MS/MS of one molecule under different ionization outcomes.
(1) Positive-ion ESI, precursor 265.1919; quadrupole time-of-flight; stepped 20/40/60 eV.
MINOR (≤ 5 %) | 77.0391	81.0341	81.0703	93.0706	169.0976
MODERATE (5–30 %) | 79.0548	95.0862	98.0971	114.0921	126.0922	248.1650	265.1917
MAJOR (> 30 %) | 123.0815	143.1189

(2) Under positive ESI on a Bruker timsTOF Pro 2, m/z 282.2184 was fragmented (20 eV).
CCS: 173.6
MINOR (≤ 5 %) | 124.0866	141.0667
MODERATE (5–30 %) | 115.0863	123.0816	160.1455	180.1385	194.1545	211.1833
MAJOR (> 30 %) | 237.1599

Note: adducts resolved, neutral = 264.1846 from 265.1919 as [M+H]+, 264.1846 from 282.2184 as [M+NH4]+.
Q: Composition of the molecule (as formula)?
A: C15H24N2O2
Q: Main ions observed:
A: from the [M+H]+ precursor, 143.1189 C7H15N2O+, 126.0922 C7H12NO+, 123.0815 C8H11O+, 98.0971 C6H12N+, 95.0862 C7H11+
Q: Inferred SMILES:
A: CC1CCC(C(N)=O)CN1C(=O)C=C1CCCCC1
